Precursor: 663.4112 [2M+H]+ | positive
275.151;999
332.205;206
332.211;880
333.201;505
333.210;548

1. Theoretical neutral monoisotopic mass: 331.2008
2. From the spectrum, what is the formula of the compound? C17H25N5O2
3. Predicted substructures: tertiary amine; carbamate; piperazine; pyrimidine
4. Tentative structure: CN1CCN(c2ncc3c(n2)CCN(C(=O)OC2CCC2)C3)CC1
5. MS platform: Bruker timsTOF Pro 2
6. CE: 40 eV
7. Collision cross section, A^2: 272.8
